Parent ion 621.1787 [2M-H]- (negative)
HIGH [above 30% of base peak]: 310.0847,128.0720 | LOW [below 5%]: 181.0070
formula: C15H18ClNO4
fragments: 310.0847 C15H17ClNO4-; 128.0720 C6H10NO2-
rdbe: 7
smiles: COc1ccc(Cl)cc1CC(=O)N1CCCCC1C(=O)O
instrument: Bruker timsTOF Pro 2
collision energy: stepped 20/40/60 eV
ccs: 235.2
